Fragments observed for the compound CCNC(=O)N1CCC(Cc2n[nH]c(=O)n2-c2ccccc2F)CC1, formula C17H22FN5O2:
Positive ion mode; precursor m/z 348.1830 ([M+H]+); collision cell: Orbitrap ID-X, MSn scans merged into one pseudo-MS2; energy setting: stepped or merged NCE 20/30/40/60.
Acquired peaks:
#ProductMz,relative abundance,ion
82.0651,7,C5H8N+
109.0448,8,C7H6F+
136.0557,6,
149.0510,9,
150.0588,10,
192.0567,36,C9H7FN3O+
206.0724,12,C10H9FN3O+
260.1191,92,C14H15FN3O+
277.1459,63,C14H18FN4O+
286.0984,21,C15H13FN3O2+
303.1254,100,C15H16FN4O2+
348.1833,13,C17H23FN5O2+
